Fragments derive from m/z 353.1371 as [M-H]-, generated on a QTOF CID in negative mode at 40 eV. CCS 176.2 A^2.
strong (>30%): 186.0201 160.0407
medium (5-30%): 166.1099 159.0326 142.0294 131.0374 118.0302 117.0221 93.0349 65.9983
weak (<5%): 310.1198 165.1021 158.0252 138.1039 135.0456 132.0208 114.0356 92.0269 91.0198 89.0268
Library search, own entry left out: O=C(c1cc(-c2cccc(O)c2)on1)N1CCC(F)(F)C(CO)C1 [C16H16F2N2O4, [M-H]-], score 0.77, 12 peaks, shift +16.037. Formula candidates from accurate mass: C17H18N6O3 (+1.0 ppm), C15H20F2N6S (+1.6 ppm), C15H23N4O4P (-3.7 ppm), C17H21ClF2N4 (+5.9 ppm), C19H27ClO2S (+6.6 ppm); 75 CHNOPSFCl formulas within 10 ppm. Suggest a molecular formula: C17H18N6O3. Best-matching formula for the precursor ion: C17H17N6O3-. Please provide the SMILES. O=C(c1cc(-c2cccc(O)c2)on1)N1CCC(Cc2nnn[nH]2)CC1.
